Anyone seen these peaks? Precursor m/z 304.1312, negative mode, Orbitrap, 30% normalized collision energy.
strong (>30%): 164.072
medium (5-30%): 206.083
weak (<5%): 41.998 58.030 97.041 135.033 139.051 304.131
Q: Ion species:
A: [M-H]-
Q: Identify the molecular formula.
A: C15H19N3O4
Q: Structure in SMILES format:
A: c1cccc(NC(=O)CC2NCCNC2=O)c1C(=O)OCC
